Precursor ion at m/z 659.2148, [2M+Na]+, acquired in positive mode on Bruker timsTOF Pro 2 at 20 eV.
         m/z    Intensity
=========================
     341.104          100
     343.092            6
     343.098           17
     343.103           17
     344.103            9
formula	C17H19ClN2O2
